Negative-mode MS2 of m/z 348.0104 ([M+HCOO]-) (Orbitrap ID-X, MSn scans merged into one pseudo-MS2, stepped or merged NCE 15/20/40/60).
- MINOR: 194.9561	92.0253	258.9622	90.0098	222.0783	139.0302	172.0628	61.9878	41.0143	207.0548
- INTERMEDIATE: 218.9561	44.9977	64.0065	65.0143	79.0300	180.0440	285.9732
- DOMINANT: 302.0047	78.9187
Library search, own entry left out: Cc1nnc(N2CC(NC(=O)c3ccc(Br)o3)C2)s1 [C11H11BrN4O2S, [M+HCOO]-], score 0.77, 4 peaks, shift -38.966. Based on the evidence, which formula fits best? C12H10BrN5. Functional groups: benzene ring, pyrazole, pyrimidine, aryl bromide. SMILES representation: Brc1cccc(-n2ncc3c(NC)ncnc32)c1.
